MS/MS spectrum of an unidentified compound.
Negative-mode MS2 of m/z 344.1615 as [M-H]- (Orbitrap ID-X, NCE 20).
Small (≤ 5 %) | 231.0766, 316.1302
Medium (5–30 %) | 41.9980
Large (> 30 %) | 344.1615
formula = C18H23N3O4
smiles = CCC1(CC)NC(=O)N(CC(=O)N2CCc3ccc(O)cc3C2)C1=O
